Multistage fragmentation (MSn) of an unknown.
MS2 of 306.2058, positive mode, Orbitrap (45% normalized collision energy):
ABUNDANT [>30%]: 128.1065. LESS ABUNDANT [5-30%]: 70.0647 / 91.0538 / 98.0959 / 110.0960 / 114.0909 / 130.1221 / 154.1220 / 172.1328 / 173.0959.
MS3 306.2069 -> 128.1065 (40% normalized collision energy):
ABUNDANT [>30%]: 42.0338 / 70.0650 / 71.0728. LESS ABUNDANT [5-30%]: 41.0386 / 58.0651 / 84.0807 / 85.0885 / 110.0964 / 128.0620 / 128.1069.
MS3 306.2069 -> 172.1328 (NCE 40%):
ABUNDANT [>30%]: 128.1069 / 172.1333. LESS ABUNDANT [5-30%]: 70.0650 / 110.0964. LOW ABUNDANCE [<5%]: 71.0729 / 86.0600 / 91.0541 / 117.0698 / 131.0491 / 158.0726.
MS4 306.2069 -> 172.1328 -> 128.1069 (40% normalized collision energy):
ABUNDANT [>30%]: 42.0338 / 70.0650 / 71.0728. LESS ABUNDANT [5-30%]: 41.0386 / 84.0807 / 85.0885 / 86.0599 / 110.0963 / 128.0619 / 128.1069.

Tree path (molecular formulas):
C18H28NO3+ -(C11H14O2)-> C7H14NO+
C18H28NO3+ -(C9H10O)-> C9H18NO2+ -(C2H4O)-> C7H14NO+
Adduct: [M+H]+
Formula: C18H27NO3
Smiles: C(C=C)c1ccccc1OCC(O)CN1CC(C)OC(C)C1
